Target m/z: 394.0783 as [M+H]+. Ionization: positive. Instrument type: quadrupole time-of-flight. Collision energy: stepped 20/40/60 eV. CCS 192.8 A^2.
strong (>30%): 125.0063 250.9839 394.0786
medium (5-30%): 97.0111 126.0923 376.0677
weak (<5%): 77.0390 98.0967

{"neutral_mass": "393.0705", "precursor_ion": "C18H20NO5S2+", "fragments": "376.0677 C18H18NO4S2+; 250.9839 C11H7O3S2+; 126.0923 C7H12NO+; 125.0063 C6H5OS+; 98.0967 C6H12N+; 97.0111 C5H5S+", "neutral_losses": "H2O (water) to 376.0677", "diagnostic_ions": "77.0390 = phenyl", "formula": "C18H19NO5S2", "rdbe": "10", "groups": "carboxylic acid, amide, benzene ring, piperidine, thiophene", "smiles": "CC1C(C(=O)O)CCCN1C(=O)c1ccc(S(=O)(=O)c2ccccc2)s1"}
